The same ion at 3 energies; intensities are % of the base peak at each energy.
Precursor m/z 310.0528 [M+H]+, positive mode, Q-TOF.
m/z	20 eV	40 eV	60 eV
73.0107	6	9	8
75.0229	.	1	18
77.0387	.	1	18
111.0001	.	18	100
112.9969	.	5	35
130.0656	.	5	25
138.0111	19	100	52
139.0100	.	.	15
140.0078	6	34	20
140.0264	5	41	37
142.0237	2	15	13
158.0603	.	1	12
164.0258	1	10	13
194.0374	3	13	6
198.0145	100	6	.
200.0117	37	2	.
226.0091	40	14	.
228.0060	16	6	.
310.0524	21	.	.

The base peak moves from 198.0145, C9H9ClNS+, at the lowest energy to 111.0001, C6H4Cl+, at the highest.
{"fragments": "226.0091 C10H9ClNOS+, 198.0145 C9H9ClNS+, 194.0374 C10H9ClNO+, 164.0258 C9H7ClN+, 158.0603 C10H8NO+, 140.0264 C7H7ClN+, 138.0111 C7H5ClN+, 130.0656 C9H8N+", "formula": "C12H12ClN5OS", "smiles": "O=C1C(Sc2nnnn2C)CCN1c1ccccc1Cl"}
